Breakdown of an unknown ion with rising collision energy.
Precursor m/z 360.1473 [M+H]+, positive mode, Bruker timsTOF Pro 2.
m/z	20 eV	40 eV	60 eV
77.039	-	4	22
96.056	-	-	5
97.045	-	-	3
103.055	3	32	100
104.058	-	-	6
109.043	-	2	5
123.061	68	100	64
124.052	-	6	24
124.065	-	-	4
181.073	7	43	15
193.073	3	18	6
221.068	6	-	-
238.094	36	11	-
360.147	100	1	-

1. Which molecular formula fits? C17H18FN5O3
2. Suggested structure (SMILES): CC(NC(=O)Cn1cnc2c1c(=O)n(C)c(=O)n2C)c1ccc(F)cc1
